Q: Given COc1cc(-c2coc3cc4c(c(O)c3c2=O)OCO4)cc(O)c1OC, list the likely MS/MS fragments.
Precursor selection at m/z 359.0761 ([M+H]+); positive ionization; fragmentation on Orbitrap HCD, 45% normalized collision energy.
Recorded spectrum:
164.0466 -> 194 "C9H8O3+"; 181.0130 -> 304; 241.0494 -> 314; 256.0365 -> 301; 270.0522 -> 917 "C15H10O5+"; 284.0317 -> 314 "C15H8O6+"; 298.0471 -> 565 "C16H10O6+"; 299.0550 -> 812 "C16H11O6+"; 326.0419 -> 999 "C17H10O7+"; 343.0444 -> 243 "C17H11O8+"; 344.0525 -> 231 "C17H12O8+"; 359.0755 -> 539 "C18H15O8+"
